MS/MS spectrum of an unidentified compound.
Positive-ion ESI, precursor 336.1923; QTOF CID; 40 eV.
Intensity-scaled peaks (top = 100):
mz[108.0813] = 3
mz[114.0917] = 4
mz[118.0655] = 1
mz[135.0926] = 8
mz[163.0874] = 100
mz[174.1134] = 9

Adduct [M+H]+ -> M = 336.1923 - 1.0073 = 335.1850 Da
Searched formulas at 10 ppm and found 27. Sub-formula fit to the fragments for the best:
C17H25N3O4 +1.5 ppm, 100%
C15H22FN7O -5.9 ppm, 93%
C13H21N9O2 +9.6 ppm, 93%
The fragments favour C17H25N3O4 (+1.5 ppm; RDBE 7).
With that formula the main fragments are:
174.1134 C8H16NO3+, loss of C9H10N2O
163.0874 C9H11N2O+, loss of C8H15NO3
135.0926 C8H11N2+, loss of C9H15NO4
114.0917 C6H12NO+, loss of C11H14N2O3
Annotation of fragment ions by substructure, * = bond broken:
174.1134 *N1CCC(C(O)C(=O)OC)CC1
163.0874 *C(=O)c1n[nH]c2c1CCCCC2
135.0926 *c1n[nH]c2c1CCCCC2
114.0917 *C(O)C1CCN(*)CC1
Our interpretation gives methyl 2-(1-{1H,4H,5H,6H,7H,8H-cyclohepta[c]pyrazole-3-carbonyl}piperidin-4-yl)-2-hydroxyacetate (C17H25N3O4): COC(=O)C(O)C1CCN(C(=O)c2n[nH]c3c2CCCCC3)CC1
Record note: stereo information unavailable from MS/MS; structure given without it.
